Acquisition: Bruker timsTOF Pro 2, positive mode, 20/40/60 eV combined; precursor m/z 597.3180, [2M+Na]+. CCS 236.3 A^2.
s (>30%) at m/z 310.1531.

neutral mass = 287.1634
formula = C16H21N3O2
fragments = 310.1531 C16H21N3NaO2+
